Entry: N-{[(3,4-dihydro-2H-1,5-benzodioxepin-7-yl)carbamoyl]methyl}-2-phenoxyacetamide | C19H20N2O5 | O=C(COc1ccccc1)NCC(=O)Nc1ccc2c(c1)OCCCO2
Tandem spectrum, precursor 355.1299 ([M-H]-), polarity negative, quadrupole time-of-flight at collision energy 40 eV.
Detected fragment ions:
Peak m/z	Int. [%]
93.035	100
107.038	3
108.045	12
120.047	9
134.024	6
134.061	38
147.032	4
148.039	2
150.056	10
162.056	3
164.072	21
174.056	14
177.067	13
190.051	12
191.083	7
192.067	22
219.078	19
221.093	19
222.080	3
